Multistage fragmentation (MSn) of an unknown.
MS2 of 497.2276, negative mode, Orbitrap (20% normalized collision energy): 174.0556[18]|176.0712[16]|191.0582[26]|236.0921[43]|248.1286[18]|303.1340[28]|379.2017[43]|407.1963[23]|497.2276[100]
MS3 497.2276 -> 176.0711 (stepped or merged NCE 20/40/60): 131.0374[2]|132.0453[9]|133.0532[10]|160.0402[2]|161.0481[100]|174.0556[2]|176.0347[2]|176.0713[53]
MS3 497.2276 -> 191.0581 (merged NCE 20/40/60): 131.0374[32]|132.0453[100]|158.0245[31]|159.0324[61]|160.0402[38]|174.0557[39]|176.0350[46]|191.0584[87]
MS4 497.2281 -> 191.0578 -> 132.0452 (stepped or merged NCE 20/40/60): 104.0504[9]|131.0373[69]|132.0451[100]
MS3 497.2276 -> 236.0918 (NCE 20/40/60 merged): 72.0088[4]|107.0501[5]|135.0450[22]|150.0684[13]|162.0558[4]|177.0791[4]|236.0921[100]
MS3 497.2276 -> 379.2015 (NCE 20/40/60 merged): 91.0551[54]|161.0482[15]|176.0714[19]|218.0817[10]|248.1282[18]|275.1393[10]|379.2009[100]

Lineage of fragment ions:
C27H33N2O7- -(C17H23NO5)-> C10H10NO2-
C27H33N2O7- -(C17H24NO4)-> C10H9NO3- -(C2H3O2)-> C8H6NO-
C27H33N2O7- -(C15H19NO3)-> C12H14NO4-
C27H33N2O7- -(C4H6O4)-> C23H27N2O3-
- Precursor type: [M-H]-
- Formula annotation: C27H34N2O7
- Name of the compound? Moexipril
- Enter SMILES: CCOC(=O)C(CCc1ccccc1)NC(C)C(=O)N1Cc2cc(OC)c(OC)cc2CC1C(=O)O
